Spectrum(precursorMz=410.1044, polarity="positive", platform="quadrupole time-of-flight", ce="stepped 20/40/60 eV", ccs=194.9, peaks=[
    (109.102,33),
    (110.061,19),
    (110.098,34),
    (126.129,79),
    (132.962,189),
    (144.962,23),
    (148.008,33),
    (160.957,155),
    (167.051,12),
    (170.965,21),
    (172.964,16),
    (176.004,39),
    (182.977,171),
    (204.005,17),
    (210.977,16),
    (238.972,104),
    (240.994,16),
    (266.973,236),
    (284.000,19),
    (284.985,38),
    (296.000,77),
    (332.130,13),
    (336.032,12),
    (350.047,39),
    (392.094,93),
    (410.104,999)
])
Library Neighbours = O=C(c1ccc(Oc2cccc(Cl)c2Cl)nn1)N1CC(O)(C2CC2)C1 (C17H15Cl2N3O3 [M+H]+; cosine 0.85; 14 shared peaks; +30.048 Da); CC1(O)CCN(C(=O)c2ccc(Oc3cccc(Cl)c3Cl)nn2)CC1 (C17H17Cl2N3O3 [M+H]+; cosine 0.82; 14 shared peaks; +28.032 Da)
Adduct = [M+H]+
Candidate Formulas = C19H21Cl2N3O3 (+2.8 ppm), C14H27Cl2F2N3S2 (-5.0 ppm), C15H17ClFN9S (-7.1 ppm), C9H16ClF4N9O3 (-7.2 ppm); 193 CHNOPSFCl formulas within 10 ppm
Formula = C19H21Cl2N3O3
Smiles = CC(C)C1(CO)CCN(C(=O)c2ccc(Oc3cccc(Cl)c3Cl)nn2)C1
Name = {1-[6-(2,3-dichlorophenoxy)pyridazine-3-carbonyl]-3-(propan-2-yl)pyrrolidin-3-yl}methanol
